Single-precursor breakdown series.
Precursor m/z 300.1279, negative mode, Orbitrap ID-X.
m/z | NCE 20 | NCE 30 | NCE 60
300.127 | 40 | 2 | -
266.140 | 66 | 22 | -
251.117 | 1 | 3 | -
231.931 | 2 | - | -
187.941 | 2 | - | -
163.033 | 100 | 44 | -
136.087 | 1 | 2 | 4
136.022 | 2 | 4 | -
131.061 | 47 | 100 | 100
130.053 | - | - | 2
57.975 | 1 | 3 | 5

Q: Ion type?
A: [M-H]-
Q: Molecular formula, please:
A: C15H19N5S
Q: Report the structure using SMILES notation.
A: Cc1ccc(NC(=S)NN(C)c2nc(C)cnc2C)cc1
Q: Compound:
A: 2-(3,6-dimethyl-2-pyrazinyl)-2-methyl-N-(4-methylphenyl)hydrazinecarbothioamide
